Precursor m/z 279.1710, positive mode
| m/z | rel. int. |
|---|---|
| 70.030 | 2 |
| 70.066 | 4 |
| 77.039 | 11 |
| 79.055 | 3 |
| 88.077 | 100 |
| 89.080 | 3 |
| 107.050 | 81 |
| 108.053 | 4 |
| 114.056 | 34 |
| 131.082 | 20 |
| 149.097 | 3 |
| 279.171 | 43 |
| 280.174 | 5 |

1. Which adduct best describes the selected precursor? [M+H]+
2. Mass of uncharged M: 278.1630
3. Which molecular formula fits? C15H22N2O3
4. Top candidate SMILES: CC(CCc1ccc(O)cc1)NC(=O)N1CCOCC1
5. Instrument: Bruker timsTOF Pro 2
6. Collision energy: stepped 20/40/60 eV
7. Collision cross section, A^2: 163.4
